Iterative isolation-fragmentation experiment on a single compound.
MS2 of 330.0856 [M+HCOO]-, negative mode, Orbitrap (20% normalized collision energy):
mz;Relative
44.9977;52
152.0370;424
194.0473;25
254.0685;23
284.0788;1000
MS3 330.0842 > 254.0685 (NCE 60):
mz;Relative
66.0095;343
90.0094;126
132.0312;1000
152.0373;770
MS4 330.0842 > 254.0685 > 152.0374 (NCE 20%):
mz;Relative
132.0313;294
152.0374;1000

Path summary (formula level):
C11H13FN5O6- -(C2H4O3)-> C9H9FN5O3- -(C4H6O3)-> C5H3FN5-
What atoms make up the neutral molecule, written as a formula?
C10H12FN5O4
What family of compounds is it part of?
Nucleosides, nucleotides, and analogues / Purine nucleosides
Which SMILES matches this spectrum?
Nc1nc(F)nc2c1ncn2C1OC(CO)C(O)C1O
What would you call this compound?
Fludarabine
